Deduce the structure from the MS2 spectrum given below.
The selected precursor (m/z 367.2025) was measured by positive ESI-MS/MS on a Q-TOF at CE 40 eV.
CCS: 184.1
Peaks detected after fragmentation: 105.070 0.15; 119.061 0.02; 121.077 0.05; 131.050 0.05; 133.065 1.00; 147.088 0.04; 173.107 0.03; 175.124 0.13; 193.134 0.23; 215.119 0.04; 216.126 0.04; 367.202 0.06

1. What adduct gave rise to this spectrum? [M+H]+
2. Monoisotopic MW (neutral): 366.1943
3. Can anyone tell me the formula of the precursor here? C22H27N2O3+
4. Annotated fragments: 193.134 C11H17N2O+; 175.124 C11H15N2+; 133.065 C9H9O+; 131.050 C9H7O+; 105.070 C8H9+
5. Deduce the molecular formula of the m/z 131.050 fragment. C9H7O+
6. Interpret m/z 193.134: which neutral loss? C11H10O2
7. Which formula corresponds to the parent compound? C22H26N2O3
8. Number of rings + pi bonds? 11
9. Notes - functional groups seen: amide; alcohol; aniline nitrogen; benzene ring; piperidine
10. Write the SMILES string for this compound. O=C(CC1CCOc2ccccc21)Nc1ccccc1N1CCC(O)CC1
